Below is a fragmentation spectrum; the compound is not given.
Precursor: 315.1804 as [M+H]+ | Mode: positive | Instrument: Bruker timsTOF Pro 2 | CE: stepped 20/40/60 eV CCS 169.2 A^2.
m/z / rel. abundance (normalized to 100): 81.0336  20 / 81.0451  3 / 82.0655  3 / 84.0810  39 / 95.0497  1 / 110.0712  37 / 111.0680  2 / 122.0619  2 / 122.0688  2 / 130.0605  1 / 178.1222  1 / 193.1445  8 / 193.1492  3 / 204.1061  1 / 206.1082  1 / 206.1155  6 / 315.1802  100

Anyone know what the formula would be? C17H22N4O2. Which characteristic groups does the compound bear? amide, aniline nitrogen, piperidine, furan. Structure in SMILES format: CN(c1cccnn1)C1CCN(C(=O)CCc2ccco2)CC1.
